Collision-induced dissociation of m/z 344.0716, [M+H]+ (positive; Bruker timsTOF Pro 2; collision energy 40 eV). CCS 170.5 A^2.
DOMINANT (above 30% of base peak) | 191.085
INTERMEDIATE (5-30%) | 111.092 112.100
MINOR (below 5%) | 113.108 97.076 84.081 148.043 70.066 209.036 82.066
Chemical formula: C11H16F3N3O2S2
Q: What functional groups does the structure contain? tertiary amine, sulfonamide, piperazine, thiazole, trifluoromethyl
Structural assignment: C1CN(S(C)(=O)=O)C(C)CN1Cc1nc(C(F)(F)F)cs1
